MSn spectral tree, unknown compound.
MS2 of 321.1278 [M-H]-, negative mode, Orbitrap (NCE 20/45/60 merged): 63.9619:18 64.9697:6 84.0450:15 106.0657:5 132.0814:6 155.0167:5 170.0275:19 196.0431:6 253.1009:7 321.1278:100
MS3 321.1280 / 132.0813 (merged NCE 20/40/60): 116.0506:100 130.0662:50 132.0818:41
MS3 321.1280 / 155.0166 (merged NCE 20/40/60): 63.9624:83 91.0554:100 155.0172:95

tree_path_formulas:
C16H21N2O3S-, minus C7H11NO3S gives C9H10N-
C16H21N2O3S-, minus C9H14N2O gives C7H7O2S-
1. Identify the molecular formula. C16H22N2O3S
2. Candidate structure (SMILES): Cc1ccccc1S(=O)(=O)NC1CCN(C(=O)C2CC2)CC1
